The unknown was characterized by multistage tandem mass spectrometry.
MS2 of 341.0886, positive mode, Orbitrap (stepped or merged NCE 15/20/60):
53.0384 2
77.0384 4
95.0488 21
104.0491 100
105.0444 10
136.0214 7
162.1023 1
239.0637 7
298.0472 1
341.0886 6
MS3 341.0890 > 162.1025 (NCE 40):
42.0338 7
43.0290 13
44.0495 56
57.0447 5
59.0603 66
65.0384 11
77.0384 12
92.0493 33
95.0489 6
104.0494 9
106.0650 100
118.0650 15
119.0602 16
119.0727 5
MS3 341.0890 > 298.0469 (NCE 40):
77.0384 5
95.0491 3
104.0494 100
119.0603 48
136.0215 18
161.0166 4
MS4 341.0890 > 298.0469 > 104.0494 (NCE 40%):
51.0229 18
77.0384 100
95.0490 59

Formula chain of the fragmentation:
C17H17N4S2+ -(C2H5N)-> C15H12N3S2+ -(C8H6N2S2)-> C7H6N+
Question: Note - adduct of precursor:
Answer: [M+H]+
Question: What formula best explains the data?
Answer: C17H16N4S2
Question: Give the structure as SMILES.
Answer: CN(C)N=C1SC(=Nc2ccccc2)C(=Nc2ccccc2)S1
